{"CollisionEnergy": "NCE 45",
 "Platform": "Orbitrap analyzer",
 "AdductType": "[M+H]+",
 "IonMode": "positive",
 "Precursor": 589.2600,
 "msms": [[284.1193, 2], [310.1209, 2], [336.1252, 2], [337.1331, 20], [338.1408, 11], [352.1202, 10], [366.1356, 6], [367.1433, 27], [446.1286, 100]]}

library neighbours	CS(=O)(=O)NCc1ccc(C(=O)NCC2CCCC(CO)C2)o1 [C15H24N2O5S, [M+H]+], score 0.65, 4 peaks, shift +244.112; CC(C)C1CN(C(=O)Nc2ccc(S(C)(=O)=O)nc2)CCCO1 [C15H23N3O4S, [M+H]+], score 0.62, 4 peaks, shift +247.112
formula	C28H37FN6O5S
name	linperlisib
smiles	COc1ncc(-c2nc(N3CCOCC3)nc3c(CN4CCC(C(C)(C)O)CC4)cc(F)cc23)cc1NS(C)(=O)=O
